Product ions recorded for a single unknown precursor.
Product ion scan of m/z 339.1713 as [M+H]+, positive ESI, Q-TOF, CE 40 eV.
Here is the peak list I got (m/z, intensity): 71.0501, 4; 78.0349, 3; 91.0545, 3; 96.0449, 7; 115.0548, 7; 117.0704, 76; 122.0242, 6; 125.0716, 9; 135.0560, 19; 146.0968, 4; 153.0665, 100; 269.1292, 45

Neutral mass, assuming [M+H]+: 339.1713 - 1.0073 = 338.1640 Da.
My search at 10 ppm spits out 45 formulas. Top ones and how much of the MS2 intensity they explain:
C17H23FN2O4 -0.5 ppm, 82%
C20H22N2O3 +2.9 ppm, 98%
C14H23N6O2P +6.0 ppm, 98%
C13H19FN8O2 +7.5 ppm, 98%
Result: C20H22N2O3 (+2.9 ppm, RDBE 11). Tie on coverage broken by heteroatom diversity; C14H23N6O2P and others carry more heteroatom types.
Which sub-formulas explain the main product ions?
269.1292 C16H17N2O2+, loss of C4H6O
153.0665 C7H9N2O2+, loss of C13H14O
146.0968 C10H12N+, loss of C10H11NO3
135.0560 C7H7N2O+, loss of C13H16O2
125.0716 C6H9N2O+, loss of C14H14O2
122.0242 C6H4NO2+, loss of C14H19NO
117.0704 C9H9+, loss of C11H14N2O3
115.0548 C9H7+, loss of C11H16N2O3
96.0449 C5H6NO+, loss of C15H17NO2
Fragment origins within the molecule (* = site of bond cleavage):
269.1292 *Oc1cc(C(=O)N(C)C2Cc3ccccc3C2)ccn1
153.0665 *Oc1cc(C(=O)N(*)C)ccn1
146.0968 *N(C)C1Cc2ccccc2C1
135.0560 *c1cc(C(=O)N(*)C)ccn1
Structure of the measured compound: N-(2,3-dihydro-1H-inden-2-yl)-N-methyl-2-(oxolan-3-yloxy)pyridine-4-carboxamide, C20H22N2O3, CN(C(=O)c1ccnc(OC2CCOC2)c1)C1Cc2ccccc2C1.
